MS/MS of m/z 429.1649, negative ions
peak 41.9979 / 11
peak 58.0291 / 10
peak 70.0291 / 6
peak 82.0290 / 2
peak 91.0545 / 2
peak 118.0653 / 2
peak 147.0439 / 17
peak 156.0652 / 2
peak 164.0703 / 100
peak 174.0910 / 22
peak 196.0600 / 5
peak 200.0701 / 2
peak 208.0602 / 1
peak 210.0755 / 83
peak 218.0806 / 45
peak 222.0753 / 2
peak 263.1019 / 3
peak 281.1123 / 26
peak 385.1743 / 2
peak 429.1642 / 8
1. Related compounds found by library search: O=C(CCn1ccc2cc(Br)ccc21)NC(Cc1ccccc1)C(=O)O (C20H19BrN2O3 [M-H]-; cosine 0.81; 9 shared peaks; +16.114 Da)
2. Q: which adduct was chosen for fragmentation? [M-H]-
3. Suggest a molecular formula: C22H26N2O7
4. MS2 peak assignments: 281.1123 C13H17N2O5-; 218.0806 C12H12NO3-; 210.0755 C10H12NO4-; 174.0910 C11H12NO-; 164.0703 C9H10NO2-
5. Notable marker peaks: 41.9979 = cyanate
6. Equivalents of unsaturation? 11
7. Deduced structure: COc1cc(C(=O)NCCC(=O)NC(Cc2ccccc2)C(=O)O)cc(OC)c1OC
8. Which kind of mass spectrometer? Orbitrap ID-X
9. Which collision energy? NCE 30
